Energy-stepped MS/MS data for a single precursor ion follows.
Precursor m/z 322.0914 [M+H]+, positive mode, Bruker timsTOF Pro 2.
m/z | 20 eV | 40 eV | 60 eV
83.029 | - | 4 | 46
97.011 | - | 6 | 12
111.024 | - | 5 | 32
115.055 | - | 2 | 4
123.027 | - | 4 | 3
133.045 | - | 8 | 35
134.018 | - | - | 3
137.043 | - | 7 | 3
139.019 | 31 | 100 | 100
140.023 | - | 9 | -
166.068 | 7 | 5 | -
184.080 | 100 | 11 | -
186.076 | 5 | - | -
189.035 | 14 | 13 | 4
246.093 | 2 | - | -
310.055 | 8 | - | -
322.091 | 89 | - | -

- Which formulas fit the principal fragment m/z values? 189.035 C11H6FO2+, 139.019 C7H4FO2+, 111.024 C6H4FO+, 97.011 C5H5S+, 83.029 C5H4F+
- Molecular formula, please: C16H16FNO3S
- What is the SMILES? C(=O)(c1ccc(F)cc1O)N1CC(CO)C(c2ccsc2)C1
